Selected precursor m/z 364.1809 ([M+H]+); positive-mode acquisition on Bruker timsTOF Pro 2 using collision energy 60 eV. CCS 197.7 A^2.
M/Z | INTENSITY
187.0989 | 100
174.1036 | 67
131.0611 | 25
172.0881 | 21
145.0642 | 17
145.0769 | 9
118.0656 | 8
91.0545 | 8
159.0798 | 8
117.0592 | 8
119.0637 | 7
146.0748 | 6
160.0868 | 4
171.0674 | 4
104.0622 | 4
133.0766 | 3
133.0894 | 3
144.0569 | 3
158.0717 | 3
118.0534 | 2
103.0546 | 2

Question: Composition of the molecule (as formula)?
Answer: C17H25N5O2S
Question: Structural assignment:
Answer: CC(c1ccc(-n2cncn2)cc1)N(C)S(=O)(=O)N1CCCCCC1
Question: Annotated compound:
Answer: N-methyl-N-{1-[4-(1H-1,2,4-triazol-1-yl)phenyl]ethyl}azepane-1-sulfonamide
